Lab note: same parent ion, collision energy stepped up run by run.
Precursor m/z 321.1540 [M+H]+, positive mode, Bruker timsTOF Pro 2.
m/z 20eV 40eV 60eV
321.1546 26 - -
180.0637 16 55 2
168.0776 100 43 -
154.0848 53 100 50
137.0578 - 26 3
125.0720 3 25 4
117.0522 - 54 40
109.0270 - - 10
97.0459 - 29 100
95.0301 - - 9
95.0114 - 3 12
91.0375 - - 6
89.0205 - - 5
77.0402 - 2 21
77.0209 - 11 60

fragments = 180.0637 C7H9F3NO+, 168.0776 C7H10N3O2+, 154.0848 C6H11F3N+, 137.0578 C6H8F3+, 117.0522 C6H7F2+, 109.0270 C4H4F3+, 95.0114 C3H2F3+, 77.0209 C3H3F2+
formula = C13H19F3N4O2
smiles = Cc1noc(CCCNC(=O)N2CCCC(C(F)(F)F)C2)n1
